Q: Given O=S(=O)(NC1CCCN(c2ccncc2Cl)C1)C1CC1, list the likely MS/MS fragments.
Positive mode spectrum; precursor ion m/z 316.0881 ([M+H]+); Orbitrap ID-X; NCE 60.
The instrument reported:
113.003[171]
127.018[945]
128.013[199]
129.021[288] <C5H6ClN2+>
141.021[1000] <C6H6ClN2+>
142.029[603]
147.092[221] <C9H11N2+>
154.029[660]
155.037[408] <C7H8ClN2+>
167.037[176] <C8H8ClN2+>
182.061[159]
195.068[464] <C10H12ClN2+>
